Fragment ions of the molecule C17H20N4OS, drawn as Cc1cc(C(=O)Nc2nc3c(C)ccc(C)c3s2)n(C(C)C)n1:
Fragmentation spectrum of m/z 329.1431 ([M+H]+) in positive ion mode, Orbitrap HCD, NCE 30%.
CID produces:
109.0395:28[C5H5N2O+] 151.0865:100[C8H11N2O+] 179.0639:18[C9H11N2S+] 205.0431:29[C10H9N2OS+] 230.0384:19 287.0964:21[C14H15N4OS+] 329.1432:22[C17H21N4OS+]
